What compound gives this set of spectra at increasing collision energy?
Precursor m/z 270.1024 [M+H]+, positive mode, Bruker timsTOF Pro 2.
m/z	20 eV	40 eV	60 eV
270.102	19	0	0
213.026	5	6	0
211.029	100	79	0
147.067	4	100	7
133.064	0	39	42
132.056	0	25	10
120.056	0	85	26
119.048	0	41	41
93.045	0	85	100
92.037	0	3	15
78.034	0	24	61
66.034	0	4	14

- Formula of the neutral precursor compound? C10H15N5O2S
- Best-matching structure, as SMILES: n12ccccc1nnc2CNS(=O)(=O)N(C)CC
